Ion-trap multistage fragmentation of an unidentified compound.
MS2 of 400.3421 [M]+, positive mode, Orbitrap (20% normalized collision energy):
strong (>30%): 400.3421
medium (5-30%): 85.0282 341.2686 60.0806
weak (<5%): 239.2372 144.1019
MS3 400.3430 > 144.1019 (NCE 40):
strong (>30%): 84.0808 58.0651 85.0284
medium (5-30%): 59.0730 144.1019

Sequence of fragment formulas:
C23H46NO4+ -(C16H32O2)-> C7H14NO2+
- From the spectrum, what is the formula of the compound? C23H46NO4+
- Identify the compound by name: Palmitoylcarnitine
- Tentative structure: CCCCCCCCCCCCCCCC(=O)OC(CC(=O)O)C[N+](C)(C)C
- Taxonomic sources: Homo sapiens
